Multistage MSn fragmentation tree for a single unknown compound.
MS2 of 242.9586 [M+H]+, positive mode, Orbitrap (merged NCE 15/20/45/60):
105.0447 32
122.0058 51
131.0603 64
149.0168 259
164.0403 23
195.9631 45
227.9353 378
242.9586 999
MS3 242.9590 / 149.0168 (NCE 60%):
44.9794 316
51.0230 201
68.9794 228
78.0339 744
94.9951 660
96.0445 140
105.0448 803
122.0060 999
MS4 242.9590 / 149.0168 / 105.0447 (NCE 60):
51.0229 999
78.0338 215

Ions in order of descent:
C8H8BrN2S+, minus CH3Br gives C7H5N2S+, minus CS gives C6H5N2+
FORMULA	C8H7BrN2S
NAME	6-bromo-2-methylsulfanyl-1H-benzimidazole
SMILES	S(C)c1nc2ccc(Br)cc2[nH]1
